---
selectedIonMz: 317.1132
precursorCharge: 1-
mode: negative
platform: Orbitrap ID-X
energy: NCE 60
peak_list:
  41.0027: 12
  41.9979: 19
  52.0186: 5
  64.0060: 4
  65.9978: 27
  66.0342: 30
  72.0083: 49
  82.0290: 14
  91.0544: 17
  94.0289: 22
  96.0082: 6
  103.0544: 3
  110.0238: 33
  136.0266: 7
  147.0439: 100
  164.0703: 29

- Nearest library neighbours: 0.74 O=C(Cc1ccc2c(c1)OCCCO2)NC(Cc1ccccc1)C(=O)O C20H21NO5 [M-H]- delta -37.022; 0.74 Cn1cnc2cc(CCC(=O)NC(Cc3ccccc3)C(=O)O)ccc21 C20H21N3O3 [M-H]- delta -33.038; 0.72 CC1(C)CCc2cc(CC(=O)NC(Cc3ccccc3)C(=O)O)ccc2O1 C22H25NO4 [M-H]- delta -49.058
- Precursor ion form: [M-H]-
- Candidate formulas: C11H18F4N2O4 (+0.6 ppm), C13H22ClF3O3 (-1.5 ppm), C16H18N2O5 (-3.4 ppm), C9H23N2O8P (+4.0 ppm), C8H20ClFN6O4 (-4.3 ppm); 28 CHNOPSFCl formulas within 5 ppm
- Formula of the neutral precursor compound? C16H18N2O5
- Give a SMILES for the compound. COc1cc(CCC(=O)NC(Cc2ccccc2)C(=O)O)on1
